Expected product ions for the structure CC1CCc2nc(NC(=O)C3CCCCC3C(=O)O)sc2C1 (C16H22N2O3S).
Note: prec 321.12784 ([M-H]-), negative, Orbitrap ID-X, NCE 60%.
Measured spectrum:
167.06389 = 100 [C8H11N2S-], 109.06518 = 46 [C7H9O-], 153.05477 = 30 [C8H9O3-], 140.05312 = 23 [C7H10NS-], 57.97506 = 16, 125.06010 = 4 [C7H9O2-], 133.07626 = 3
